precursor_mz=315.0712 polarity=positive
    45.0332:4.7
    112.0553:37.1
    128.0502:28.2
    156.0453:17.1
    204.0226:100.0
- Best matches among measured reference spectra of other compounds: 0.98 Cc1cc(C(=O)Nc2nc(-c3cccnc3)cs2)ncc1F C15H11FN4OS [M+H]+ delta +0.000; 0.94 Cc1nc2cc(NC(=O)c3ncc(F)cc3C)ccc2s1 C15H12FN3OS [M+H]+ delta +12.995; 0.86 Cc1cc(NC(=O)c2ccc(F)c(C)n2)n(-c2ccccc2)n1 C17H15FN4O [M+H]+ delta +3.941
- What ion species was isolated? [M+H]+
- Formulas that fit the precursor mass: C15H11FN4OS (+0.5 ppm), C9H11ClN8O3 (-1.1 ppm), C17H15ClN2S (-1.7 ppm), C10H6N10O3 (+4.7 ppm); 35 CHNOPSFCl formulas within 5 ppm
- Formula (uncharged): C15H11FN4OS
- Write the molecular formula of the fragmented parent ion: C15H12FN4OS+
- Can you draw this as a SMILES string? Cc1cnc(C(=O)Nc2nc(-c3ccccn3)cs2)c(F)c1
- Instrument: Orbitrap ID-X
- Energy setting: 45% (normalized)
